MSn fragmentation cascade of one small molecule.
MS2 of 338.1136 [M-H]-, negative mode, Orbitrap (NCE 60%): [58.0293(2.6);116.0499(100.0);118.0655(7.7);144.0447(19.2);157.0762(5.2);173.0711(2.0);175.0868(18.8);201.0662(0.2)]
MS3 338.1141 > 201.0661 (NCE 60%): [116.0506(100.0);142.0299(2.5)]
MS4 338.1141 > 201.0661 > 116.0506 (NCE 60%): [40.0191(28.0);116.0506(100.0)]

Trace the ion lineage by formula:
C18H16N3O4- -(C7H7NO2)-> C11H9N2O2- -(C3H3NO2)-> C8H6N-
- Neutral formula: C18H17N3O4
- What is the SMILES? CNC(=O)C1Cc2ccccc2N1C(=O)Nc1ccc2c(c1)OCO2
